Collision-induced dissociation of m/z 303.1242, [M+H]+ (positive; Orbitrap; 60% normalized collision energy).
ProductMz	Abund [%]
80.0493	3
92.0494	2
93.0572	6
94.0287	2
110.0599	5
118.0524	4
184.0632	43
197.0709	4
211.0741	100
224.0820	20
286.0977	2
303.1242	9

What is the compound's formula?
C18H14N4O
Detected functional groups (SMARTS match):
aniline nitrogen, benzene ring, pyridine
What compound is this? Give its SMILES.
c1cnc2nc(-c3ccc(NCc4ccccn4)cc3)oc2c1
